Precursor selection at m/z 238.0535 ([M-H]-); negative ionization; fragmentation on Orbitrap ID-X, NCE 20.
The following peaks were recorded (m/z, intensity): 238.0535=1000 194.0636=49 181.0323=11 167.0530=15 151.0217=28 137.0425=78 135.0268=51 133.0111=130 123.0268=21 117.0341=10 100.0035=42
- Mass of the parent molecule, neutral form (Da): 239.0616
- Formula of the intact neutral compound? C11H13NO3S
- What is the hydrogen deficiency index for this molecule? 6
- Detected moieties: carboxylic acid; amide; thiophene
- Deduced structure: O=C(O)CNC(=O)c1cc2c(s1)CCCC2
- Name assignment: 2-(4,5,6,7-tetrahydro-1-benzothiophen-2-ylformamido)acetic acid
